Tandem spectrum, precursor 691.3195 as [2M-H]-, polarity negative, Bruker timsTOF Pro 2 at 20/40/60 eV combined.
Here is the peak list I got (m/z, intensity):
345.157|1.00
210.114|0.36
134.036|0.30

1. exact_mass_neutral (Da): 346.1641
2. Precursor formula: C34H43N8O8-
3. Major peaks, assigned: 345.157 C17H21N4O4-, 210.114 C11H16NO3-, 134.036 C6H4N3O-
4. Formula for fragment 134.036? C6H4N3O-
5. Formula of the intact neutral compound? C17H22N4O4
6. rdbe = 9
7. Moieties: carboxylic acid; amide; pyridine; piperidine
8. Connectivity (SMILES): O=C(O)CCC1CCCN(C(=O)CCn2nc3ccccn3c2=O)C1
